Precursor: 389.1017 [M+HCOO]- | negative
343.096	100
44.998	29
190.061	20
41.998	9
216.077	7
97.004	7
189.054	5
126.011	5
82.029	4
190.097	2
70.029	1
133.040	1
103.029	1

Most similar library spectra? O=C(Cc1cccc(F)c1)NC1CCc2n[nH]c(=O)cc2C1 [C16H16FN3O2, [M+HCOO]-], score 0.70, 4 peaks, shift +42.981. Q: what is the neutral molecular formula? C17H17ClN4O2. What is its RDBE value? 11. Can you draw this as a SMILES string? O=C(CN1CCN(c2cccc(Cl)c2)C1=O)NCc1cccnc1. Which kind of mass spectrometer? Orbitrap ID-X. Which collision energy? merged NCE 15/20/60.
